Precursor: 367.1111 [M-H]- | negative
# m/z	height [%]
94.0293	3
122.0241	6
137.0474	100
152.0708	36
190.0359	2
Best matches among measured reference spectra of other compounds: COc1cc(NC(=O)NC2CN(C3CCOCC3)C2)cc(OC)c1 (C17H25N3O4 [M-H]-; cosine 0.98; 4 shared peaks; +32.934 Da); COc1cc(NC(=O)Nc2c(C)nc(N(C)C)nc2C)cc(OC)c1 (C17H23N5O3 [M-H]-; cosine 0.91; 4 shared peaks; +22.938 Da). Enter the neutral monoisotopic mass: 368.1195. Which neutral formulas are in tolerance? C14H21N6O2PS (-0.1 ppm), C20H20N2O3S (-3.0 ppm), C20H17FN2O4 (+3.1 ppm); 60 CHNOPSFCl formulas within 5 ppm. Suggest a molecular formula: C20H20N2O3S. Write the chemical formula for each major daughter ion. 152.0708 C8H10NO2-; 137.0474 C7H7NO2-. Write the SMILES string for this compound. COc1cc(NC(=O)NCc2ccccc2-c2ccsc2)cc(OC)c1. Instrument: Orbitrap ID-X. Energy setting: 60% (normalized).
